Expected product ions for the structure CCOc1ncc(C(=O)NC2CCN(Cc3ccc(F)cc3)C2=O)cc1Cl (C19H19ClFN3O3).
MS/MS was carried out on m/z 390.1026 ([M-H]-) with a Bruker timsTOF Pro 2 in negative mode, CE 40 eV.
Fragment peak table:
126.9822	4
127.9908	100
136.0567	26
152.0520	3
154.9774	3
156.0210	6
170.9960	6
233.0729	8
252.0182	2
CCS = 196.7
